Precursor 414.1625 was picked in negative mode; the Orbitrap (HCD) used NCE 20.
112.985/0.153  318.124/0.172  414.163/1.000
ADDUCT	[M-H]-
CANDIDATE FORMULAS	C17H24ClF2N7O (-0.3 ppm), C25H22FN3O2 (+0.4 ppm), C12H30ClN9OS2 (-1.3 ppm), C17H26FN5O4S (+2.0 ppm); 65 CHNOPSFCl formulas within 5 ppm
FORMULA	C25H22FN3O2
PRECURSOR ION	C25H21FN3O2-
FRAGMENTS	318.124 C19H16N3O2-
SMILES	CC(=NNC(=O)C1CC1c1ccccc1)c1cccc(NC(=O)c2ccccc2F)c1
